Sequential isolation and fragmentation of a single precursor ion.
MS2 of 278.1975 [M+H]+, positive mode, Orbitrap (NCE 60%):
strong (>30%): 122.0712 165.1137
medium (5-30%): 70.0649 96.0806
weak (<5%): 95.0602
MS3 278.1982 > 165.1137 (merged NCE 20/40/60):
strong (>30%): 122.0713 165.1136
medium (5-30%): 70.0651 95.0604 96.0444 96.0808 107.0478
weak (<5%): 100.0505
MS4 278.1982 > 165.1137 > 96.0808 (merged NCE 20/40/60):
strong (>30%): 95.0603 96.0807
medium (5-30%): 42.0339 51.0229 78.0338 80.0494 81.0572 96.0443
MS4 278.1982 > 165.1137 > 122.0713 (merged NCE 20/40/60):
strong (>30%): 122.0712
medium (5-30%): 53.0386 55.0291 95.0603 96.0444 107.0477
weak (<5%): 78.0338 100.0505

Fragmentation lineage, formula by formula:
C14H24N5O+ -(C6H11NO)-> C8H13N4+ -(C2H3N3)-> C6H10N+
C14H24N5O+ -(C6H11NO)-> C8H13N4+ -(C2H5N)-> C6H8N3+
Determine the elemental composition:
C14H23N5O
Connectivity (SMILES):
O=C(CN1CCC(c2ncn[nH]2)CC1)N1CCCCC1
Compound:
1-(piperidin-1-yl)-2-[4-(4H-1,2,4-triazol-3-yl)piperidin-1-yl]ethan-1-one
